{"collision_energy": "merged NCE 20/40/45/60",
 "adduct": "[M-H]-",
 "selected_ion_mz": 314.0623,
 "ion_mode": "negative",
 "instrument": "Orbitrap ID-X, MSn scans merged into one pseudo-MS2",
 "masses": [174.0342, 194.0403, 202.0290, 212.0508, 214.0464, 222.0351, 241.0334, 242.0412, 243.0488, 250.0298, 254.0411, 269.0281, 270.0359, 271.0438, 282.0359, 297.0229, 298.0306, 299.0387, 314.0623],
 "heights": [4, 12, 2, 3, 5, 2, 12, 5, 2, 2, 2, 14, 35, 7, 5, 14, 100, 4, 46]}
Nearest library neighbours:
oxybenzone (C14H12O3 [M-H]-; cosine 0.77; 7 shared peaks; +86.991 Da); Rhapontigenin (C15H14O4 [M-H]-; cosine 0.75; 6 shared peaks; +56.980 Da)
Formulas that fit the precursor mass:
C13H18NO4PS (+0.5 ppm), C12H12ClF2N5O (-0.8 ppm), C17H11F2NO3 (-3.6 ppm); 32 CHNOPSFCl formulas within 5 ppm
Formula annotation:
C17H11F2NO3
Elucidated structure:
O(C)c1ccc(C(=O)c2c[nH]c3cc(F)c(F)cc3c2=O)cc1
